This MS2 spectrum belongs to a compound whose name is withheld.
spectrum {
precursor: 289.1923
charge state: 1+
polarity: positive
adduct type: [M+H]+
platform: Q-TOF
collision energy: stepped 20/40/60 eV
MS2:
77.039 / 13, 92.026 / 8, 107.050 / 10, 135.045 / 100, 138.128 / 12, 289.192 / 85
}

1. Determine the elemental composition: C17H24N2O2
2. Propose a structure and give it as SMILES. COc1ccc(C(=O)NCC2CCN(C3CC3)CC2)cc1
